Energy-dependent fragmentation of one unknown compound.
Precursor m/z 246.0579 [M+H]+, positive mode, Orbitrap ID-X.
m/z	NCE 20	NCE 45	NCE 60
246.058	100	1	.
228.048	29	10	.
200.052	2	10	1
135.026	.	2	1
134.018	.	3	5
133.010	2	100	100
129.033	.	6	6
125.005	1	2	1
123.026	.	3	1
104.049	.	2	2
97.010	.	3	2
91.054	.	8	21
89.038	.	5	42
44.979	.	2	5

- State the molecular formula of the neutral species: C13H11NO2S
- What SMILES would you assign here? O=C(O)c1sc(C2CC2)nc1-c1ccccc1
